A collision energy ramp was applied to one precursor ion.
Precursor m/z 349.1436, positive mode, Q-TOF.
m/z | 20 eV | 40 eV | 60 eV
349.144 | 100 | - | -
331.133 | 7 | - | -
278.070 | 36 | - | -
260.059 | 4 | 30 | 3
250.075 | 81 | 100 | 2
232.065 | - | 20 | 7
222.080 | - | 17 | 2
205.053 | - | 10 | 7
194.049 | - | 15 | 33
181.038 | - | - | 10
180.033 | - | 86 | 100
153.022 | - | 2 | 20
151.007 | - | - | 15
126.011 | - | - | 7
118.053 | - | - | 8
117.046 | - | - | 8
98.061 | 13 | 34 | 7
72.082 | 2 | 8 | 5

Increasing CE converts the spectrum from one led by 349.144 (C17H22ClN4O2+) to one led by 180.033 (C8H7ClN3+).
adduct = [M+H]+
formula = C17H21ClN4O2
smiles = c1(Cl)cnc(N2CCCC(O)(C(=O)N3CCCC3)C2)c(C#N)c1C
